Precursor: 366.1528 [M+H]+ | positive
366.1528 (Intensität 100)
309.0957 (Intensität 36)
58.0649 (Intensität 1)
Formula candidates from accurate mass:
C17H26F3NS2 (-1.0 ppm), C17H18F3N5O (-2.2 ppm), C14H27N3O4S2 (+3.4 ppm); 33 CHNOPSFCl formulas within 5 ppm
Elemental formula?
C17H18F3N5O
In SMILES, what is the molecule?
C1CN(c2ncc(NC(=O)c3ccc(C(F)(F)F)cc3)cn2)CCN1C
Instrument:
Orbitrap ID-X
Collision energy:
NCE 20%
